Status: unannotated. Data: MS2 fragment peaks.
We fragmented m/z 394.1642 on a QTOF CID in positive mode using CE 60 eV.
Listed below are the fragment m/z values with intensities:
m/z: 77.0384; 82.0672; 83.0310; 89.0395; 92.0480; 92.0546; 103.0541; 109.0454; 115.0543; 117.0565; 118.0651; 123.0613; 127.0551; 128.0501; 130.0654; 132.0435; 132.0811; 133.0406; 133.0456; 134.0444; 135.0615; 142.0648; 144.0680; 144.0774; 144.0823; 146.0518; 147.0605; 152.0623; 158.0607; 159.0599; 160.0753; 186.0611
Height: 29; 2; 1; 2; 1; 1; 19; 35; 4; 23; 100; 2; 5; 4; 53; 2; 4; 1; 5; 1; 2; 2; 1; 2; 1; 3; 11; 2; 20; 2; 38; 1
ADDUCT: [M+Na]+
PRECURSOR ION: C22H21N5NaO+
FORMULA: C22H21N5O
RDBE: 15
GROUPS: amide, benzene ring, pyrimidine
SMILES: Cc1cccc(N(Cc2ccccc2)C(=O)c2nc3nc(C)cc(C)n3n2)c1
